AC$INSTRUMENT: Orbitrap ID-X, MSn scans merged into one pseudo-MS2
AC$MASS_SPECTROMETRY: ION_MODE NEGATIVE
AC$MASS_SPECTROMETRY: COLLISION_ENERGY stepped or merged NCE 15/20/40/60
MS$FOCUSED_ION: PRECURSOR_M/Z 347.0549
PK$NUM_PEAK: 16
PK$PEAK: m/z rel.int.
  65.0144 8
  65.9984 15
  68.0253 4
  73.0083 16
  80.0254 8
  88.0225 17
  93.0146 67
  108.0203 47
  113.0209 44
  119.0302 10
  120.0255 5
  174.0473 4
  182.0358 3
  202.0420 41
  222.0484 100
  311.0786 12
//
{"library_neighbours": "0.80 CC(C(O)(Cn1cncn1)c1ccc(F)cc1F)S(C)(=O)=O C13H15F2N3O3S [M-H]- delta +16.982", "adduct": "[M+Cl]-", "neutral_mass": "312.0856", "formula": "C13H14F2N4OS", "smiles": "CC(C(N)=S)C(O)(Cn1cncn1)c1cc(F)ccc1F"}
